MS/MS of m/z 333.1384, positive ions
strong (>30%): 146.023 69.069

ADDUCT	[M+Na]+
FORMULA	C16H20F2N2O2
FRAGMENTS	69.069 C5H9+
SMILES	CC(=O)NC(CC(=O)NC1CCCC1)c1c(F)cccc1F
NAME	N-cyclopentyl-3-(2,6-difluorophenyl)-3-acetamidopropanamide
INSTRUMENT	Orbitrap ID-X
COLLISION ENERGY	NCE 45%
